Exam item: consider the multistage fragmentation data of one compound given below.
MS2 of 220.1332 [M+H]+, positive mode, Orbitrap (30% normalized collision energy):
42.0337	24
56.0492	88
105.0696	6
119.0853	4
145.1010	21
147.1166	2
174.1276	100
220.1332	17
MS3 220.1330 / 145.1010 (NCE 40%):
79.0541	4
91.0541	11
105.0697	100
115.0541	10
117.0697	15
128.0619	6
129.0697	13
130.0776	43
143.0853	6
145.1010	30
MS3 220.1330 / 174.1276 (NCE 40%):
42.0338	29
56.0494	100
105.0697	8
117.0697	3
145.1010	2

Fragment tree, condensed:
C13H18NO2+, minus C2H5NO2 gives C11H13+
C13H18NO2+, minus CH2O2 gives C12H16N+
formula	C13H17NO2
smiles	Cc1ccc(C2(C(=O)O)CCNCC2)cc1
